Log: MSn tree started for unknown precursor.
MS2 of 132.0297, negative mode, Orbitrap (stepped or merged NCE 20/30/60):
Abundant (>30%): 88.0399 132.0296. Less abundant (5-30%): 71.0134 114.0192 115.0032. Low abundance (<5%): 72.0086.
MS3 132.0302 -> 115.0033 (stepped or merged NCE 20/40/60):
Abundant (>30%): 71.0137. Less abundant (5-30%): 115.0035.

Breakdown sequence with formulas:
C4H6NO4- -(H3N)-> C4H3O4-
Which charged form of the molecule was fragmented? [M-H]-. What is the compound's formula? C4H7NO4. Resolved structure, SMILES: NC(CC(=O)O)C(=O)O. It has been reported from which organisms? Caenorhabditis elegans, Homo sapiens, Escherichia coli and others.
